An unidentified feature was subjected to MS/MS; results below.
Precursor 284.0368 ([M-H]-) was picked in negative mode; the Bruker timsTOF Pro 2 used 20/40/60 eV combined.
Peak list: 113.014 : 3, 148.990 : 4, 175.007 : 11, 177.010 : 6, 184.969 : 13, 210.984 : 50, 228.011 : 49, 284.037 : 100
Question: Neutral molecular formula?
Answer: C12H13Cl2N3O
Question: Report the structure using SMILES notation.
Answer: CCC(=O)NC(C)c1nc2cc(Cl)c(Cl)cc2[nH]1
